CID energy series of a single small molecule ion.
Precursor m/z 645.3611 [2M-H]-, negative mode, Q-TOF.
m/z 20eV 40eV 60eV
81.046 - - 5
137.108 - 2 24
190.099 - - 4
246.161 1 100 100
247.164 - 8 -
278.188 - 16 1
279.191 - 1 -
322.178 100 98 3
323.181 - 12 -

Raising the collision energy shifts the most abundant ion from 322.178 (C16H24N3O4-) to 246.161 (C14H20N3O-).
FORMULA	C16H25N3O4
SMILES	COC1CC(CC(=O)O)N(C(=O)c2cnn(CC(C)C)c2C)C1
